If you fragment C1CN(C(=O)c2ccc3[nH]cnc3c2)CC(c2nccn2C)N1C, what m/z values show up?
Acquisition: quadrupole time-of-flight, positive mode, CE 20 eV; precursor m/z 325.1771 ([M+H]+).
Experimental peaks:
83.0604 <44> [C4H7N2+] 145.0401 <18> [C8H5N2O+] 243.1246 <100> [C13H15N4O+] 325.1779 <60> [C17H21N6O+]
